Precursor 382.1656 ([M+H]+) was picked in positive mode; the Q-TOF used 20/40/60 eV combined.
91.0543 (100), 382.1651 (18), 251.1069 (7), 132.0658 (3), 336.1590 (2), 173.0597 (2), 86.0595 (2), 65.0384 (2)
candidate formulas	C13H25F2N7S2 (+0.6 ppm), C23H19N5O (-1.7 ppm), C22H23NO5 (+1.8 ppm), C9H26Cl2FN9O2 (+3.3 ppm); 83 CHNOPSFCl formulas within 10 ppm
formula	C22H23NO5
smiles	O=C(O)C1CN(C(=O)C2CC2c2ccc(OCc3ccccc3)cc2)CCO1
